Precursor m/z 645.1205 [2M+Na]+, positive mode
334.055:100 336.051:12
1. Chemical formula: C14H17NO3S2
2. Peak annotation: 334.055 C14H17NNaO3S2+
3. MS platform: Bruker timsTOF Pro 2
4. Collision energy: 20 eV
5. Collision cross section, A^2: 241.5
